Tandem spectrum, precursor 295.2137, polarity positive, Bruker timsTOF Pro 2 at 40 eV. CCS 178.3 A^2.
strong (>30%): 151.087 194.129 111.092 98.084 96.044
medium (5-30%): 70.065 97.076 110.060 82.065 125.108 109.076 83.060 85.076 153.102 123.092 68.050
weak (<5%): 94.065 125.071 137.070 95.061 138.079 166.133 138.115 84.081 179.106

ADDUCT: [M+H]+
FRAGMENTS: 194.129 C10H16N3O+, 151.087 C8H11N2O+, 111.092 C6H11N2+, 98.084 C5H10N2+, 96.044 C5H6NO+
FORMULA: C15H26N4O2
RDBE: 5
NAME: 3-{4-[(3-methyl-1,2-oxazol-5-yl)methyl]piperazin-1-yl}-N-(propan-2-yl)propanamide
SMILES: Cc1cc(CN2CCN(CCC(=O)NC(C)C)CC2)on1
